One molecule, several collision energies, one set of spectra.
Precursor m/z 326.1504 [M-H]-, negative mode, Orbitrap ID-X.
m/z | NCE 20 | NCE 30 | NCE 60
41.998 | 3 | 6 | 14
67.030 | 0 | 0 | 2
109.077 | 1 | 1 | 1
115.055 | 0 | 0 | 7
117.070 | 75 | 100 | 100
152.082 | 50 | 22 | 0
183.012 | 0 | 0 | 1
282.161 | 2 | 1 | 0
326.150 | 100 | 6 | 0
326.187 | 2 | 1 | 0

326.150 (C18H20N3O3-) dominates at low energy and 117.070 (C9H9-) at high energy.
Fragments	152.082 C7H10N3O-; 117.070 C9H9-; 41.998 CNO-
Formula	C18H21N3O3
Smiles	CC(C)n1ccc(C(=O)N2CC(C(=O)O)C(c3ccccc3)C2)n1
Name	(3S,4R)-4-phenyl-1-[1-(propan-2-yl)-1H-pyrazole-3-carbonyl]pyrrolidine-3-carboxylic acid
